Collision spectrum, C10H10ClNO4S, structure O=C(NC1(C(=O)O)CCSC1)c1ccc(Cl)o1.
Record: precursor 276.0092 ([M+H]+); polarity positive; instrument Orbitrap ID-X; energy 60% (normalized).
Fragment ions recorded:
DOMINANT, >30%: m/z 128.973 [C5H2ClO2+]
INTERMEDIATE, 5-30%: m/z 72.984 [C3H2Cl+] / 85.010 [C4H5S+]
MINOR, <5%: m/z 102.037 [C4H8NS+] / 100.979 [C4H2ClO+] / 87.026 [C4H7S+] / 44.979 [CHS+]
